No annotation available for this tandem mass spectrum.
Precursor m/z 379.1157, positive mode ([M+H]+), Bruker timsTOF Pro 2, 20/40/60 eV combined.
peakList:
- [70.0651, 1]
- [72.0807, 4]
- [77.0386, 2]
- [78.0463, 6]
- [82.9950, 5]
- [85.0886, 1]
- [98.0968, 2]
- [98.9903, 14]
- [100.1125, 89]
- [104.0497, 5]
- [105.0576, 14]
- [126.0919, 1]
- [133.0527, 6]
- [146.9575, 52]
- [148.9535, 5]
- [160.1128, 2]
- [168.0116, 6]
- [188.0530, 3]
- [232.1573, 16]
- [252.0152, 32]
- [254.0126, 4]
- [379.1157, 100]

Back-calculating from [M+H]+, 379.1157 - 1.0073 yields a neutral mass of 378.1084 Da.
Q: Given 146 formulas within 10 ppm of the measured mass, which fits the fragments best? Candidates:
C15H23FN2O4S2 +0.3 ppm, 75%
C13H17F3N6O2S -0.4 ppm, 61%
C14H21F2N4O2PS -1.8 ppm, 71%
C16H22ClF2N2O2P +2.3 ppm, 67%
C18H22N2O3S2 +3.3 ppm, 85%
C18H22N2O3S2 explains the most fragment signal, so it is taken as the formula (+3.3 ppm, 9 rings plus double bonds).
Candidate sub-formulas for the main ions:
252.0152 C11H10NO2S2+, loss of C7H13NO
232.1573 C14H20N2O+, loss of C4H3O2S2
168.0116 C7H6NO2S+, loss of C11H17NOS
146.9575 C4H3O2S2+, loss of C14H20N2O
105.0576 C7H7N+, loss of C11H16NO3S2
100.1125 C6H14N+, loss of C12H9NO3S2
78.0463 C6H6+, loss of C12H17N2O3S2
Annotated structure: N-ethyl-N-(2-methylprop-2-en-1-yl)-2-[4-(thiophene-2-sulfonamido)phenyl]acetamide (C18H22N2O3S2), C=C(C)CN(CC)C(=O)Cc1ccc(NS(=O)(=O)c2cccs2)cc1
